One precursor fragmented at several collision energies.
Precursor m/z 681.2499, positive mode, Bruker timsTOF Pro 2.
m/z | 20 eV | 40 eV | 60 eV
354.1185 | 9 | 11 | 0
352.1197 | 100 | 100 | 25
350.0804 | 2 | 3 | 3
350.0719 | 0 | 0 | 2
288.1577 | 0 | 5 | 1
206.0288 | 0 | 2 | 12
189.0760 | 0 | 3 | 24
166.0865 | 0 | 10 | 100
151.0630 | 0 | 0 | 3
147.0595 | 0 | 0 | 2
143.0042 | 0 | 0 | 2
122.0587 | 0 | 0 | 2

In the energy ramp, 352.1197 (C15H23NNaO5S+) starts as the base peak and 166.0865 (C9H12NO2+) ends as it.
What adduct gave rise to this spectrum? [2M+Na]+
Which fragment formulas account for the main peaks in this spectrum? 352.1197 C15H23NNaO5S+; 166.0865 C9H12NO2+
Molecular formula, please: C15H23NO5S
What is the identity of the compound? 2-cyclopropyl-N-(4,5-dimethoxy-2-methylphenyl)-2-methoxyethane-1-sulfonamide
Predicted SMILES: COc1cc(C)c(NS(=O)(=O)CC(OC)C2CC2)cc1OC
